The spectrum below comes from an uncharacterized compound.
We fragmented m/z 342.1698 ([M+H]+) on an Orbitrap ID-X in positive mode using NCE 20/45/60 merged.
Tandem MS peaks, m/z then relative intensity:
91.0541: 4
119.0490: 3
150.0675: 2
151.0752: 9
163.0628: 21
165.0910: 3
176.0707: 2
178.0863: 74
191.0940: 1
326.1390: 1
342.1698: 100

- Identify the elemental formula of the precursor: C20H24NO4+
- formula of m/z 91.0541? C7H7+
- Any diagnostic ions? 91.0541 = benzyl/tropylium
- So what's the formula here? C20H23NO4
- Unsaturation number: 10
- Substructure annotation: phenol, methoxy, tertiary amine, benzene ring
- Annotation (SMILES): COc1cc2c(cc1O)CCN1Cc3c(ccc(OC)c3OC)CC21
- Proper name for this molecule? (+)-Corypalmine
- In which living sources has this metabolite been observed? Annona leptopetala, Guatteria friesiana and 12 more
